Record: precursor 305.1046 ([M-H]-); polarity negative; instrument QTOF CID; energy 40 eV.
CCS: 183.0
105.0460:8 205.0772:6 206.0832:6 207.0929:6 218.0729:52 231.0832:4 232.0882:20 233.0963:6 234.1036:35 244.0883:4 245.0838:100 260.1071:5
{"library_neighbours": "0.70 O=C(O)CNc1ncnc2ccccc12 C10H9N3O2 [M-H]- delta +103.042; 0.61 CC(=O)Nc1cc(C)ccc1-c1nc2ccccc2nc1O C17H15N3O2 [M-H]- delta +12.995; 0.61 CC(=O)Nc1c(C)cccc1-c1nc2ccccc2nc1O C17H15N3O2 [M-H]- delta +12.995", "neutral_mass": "306.1117", "formula": "C17H14N4O2", "name": "4-[2-(1-methyl-1H-pyrazol-4-yl)ethenyl]-2-phenylpyrimidine-5-carboxylic acid", "smiles": "Cn1cc(C=Cc2nc(-c3ccccc3)ncc2C(=O)O)cn1"}
